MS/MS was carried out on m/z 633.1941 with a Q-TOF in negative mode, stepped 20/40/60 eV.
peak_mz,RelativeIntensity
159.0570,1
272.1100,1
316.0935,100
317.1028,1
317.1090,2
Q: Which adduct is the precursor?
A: [2M-H]-
Q: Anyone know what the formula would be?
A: C15H15N3O5
Q: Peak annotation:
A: 316.0935 C15H14N3O5-
Q: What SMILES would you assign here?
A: Cc1noc(-c2ccc(C(=O)N3CCOC(C(=O)O)C3)cc2)n1
Q: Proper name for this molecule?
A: 4-[4-(3-methyl-1,2,4-oxadiazol-5-yl)benzoyl]morpholine-2-carboxylic acid
